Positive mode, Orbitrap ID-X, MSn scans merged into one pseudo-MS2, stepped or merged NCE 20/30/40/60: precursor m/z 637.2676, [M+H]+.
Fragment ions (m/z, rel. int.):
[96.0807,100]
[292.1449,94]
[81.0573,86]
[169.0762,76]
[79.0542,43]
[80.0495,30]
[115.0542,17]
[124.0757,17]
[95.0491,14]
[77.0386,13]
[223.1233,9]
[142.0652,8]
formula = C32H35F3N8OS
smiles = CNc1nc(NC2CCN(Cc3ccc4c(cc(C#N)n4CC45CC(NC=O)(C4)C5)c3C)CC2)c2cc(CC(F)(F)F)sc2n1
